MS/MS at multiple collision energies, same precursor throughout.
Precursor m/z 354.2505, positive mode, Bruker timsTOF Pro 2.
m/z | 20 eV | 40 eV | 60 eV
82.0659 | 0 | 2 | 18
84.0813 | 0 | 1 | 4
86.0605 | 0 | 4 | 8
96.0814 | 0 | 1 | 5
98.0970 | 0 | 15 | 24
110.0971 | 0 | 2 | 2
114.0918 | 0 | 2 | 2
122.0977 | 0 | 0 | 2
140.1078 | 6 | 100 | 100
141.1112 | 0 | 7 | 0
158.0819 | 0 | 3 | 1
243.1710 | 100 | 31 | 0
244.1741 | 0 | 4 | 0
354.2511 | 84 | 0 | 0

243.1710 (C12H23N2O3+) rules the low-energy spectrum, and 140.1078 (C8H14NO+) rules the high-energy one.
1. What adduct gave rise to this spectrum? [M+H]+
2. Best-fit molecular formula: C17H31N5O3
3. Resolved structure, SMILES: CCc1nnc(CN2CC(COCC(=O)N(C)C)OC(C)(C)C2)n1C
